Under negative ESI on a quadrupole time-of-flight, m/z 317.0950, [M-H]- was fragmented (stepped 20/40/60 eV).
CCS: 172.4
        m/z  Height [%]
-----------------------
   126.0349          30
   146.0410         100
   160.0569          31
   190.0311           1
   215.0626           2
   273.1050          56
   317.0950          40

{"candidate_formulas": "C16H15FN2O4 (+2.2 ppm), C7H14F4N8S (+7.7 ppm), C13H25ClF2S2 (-9.9 ppm); 69 CHNOPSFCl formulas within 10 ppm", "formula": "C16H15FN2O4", "groups": "carboxylic acid; amide; benzene ring; pyridine; morpholine; aryl fluoride", "smiles": "O=C(O)CC1COCCN1C(=O)c1cc(F)cc2cccnc12"}
